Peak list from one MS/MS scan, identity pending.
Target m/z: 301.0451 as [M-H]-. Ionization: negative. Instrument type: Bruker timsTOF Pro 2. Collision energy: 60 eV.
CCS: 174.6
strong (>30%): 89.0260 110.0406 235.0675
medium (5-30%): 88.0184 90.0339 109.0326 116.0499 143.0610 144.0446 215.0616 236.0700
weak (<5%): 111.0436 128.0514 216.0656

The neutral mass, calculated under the [M-H]- assumption, is 301.0451 + 1.0073 = 302.0524 Da.
Elemental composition C15H11FN2O2S (-0.5 ppm, RDBE 11), picked from 66 formulas within 10 ppm.
Peak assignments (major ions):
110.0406 C6H5FN-, loss of C9H5NO2S
90.0339 C6H4N-, loss of C9H6FNO2S
89.0260 C6H3N-, loss of C9H7FNO2S
88.0184 C6H2N-, loss of C9H8FNO2S
For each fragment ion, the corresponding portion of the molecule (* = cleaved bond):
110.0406 *Nc1cccc(F)c1
90.0339 *Nc1cccc(*)c1
89.0260 *Nc1cccc(*)c1
88.0184 *Nc1cccc(*)c1
Structure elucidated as O=S(=O)(Nc1cccc(F)c1)c1ccc2ncccc2c1; its formula is C15H11FN2O2S.
